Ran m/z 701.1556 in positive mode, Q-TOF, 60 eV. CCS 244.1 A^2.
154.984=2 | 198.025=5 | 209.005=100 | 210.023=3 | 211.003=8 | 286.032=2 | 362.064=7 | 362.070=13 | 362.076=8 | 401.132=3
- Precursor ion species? [2M+Na]+
- Give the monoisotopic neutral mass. 339.0824
- Which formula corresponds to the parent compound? C13H17N5O2S2
